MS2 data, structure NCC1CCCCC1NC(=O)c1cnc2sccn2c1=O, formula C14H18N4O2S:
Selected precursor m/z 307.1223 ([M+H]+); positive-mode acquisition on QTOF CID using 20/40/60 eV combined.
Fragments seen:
mass/charge;Height %
83.991;2
95.086;9
111.002;50
178.008;39
178.992;97
196.019;8
208.018;7
289.113;4
290.097;100
307.123;42
